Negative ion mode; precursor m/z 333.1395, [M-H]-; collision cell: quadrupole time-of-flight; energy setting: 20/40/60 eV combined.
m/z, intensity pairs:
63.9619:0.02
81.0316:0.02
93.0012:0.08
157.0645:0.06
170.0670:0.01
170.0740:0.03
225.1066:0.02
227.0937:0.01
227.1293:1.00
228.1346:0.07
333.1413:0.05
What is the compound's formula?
C16H22N4O2S
SMILES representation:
CS(=O)(=O)CCN1CCCC(c2n[nH]c(-c3ccccc3)n2)C1
